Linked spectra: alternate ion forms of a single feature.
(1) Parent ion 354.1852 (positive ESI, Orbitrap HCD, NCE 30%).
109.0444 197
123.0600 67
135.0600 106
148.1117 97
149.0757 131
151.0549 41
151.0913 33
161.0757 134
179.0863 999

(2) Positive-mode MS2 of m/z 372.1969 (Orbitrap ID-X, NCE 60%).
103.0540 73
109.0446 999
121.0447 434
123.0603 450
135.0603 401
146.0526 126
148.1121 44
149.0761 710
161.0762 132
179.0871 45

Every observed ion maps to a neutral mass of 371.1885 from 354.1852 as [M+H-H2O]+; 371.1896 from 372.1969 as [M+H]+.
Question: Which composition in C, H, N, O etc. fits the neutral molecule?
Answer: C22H26FNO3
Question: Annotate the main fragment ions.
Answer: from the [M+H-H2O]+ precursor, 179.0863 C11H12FO+; 161.0757 C11H10F+; 149.0757 C10H10F+; 135.0600 C9H8F+; 109.0444 C7H6F+
Question: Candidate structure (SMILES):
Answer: Cc1cc(C)cc(C(O)CNC(=O)C2(c3ccc(F)cc3)CCOCC2)c1
